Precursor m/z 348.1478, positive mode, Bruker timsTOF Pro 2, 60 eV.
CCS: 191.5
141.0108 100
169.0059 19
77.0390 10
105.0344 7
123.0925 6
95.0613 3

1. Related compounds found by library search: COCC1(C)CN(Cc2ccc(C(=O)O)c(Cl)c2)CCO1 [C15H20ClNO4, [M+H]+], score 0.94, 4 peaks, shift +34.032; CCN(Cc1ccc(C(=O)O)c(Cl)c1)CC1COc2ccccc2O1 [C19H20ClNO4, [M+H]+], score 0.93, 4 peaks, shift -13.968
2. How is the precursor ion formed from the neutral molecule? [M+H]+
3. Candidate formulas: C18H22ClN3O2 (+1.4 ppm), C12H26FNO7S (-2.5 ppm), C16H18FN5O3 (+3.3 ppm), C13H24F3NO4S (+7.8 ppm); 63 CHNOPSFCl formulas within 10 ppm
4. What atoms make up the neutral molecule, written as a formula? C18H22ClN3O2
5. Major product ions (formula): 169.0059 C8H6ClO2+, 141.0108 C7H6ClO+, 123.0925 C7H11N2+, 105.0344 C7H5O+, 77.0390 C6H5+
6. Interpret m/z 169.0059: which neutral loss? C10H17N3
7. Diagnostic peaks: 105.0344 = benzoyl; 77.0390 = phenyl
8. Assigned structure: CCn1cc(C2CCN(Cc3ccc(C(=O)O)c(Cl)c3)CC2)cn1
9. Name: 2-chloro-4-{[4-(1-ethyl-1H-pyrazol-4-yl)piperidin-1-yl]methyl}benzoic acid
